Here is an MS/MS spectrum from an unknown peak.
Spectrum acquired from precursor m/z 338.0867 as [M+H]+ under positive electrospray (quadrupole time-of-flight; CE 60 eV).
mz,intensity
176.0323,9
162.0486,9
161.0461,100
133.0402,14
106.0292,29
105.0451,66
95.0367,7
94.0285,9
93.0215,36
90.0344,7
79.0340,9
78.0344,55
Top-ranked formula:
C14H10F3N5O2
Structure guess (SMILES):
O=C(Nc1ccc2[nH]nnc2c1)c1cccc(OCC(F)(F)F)n1
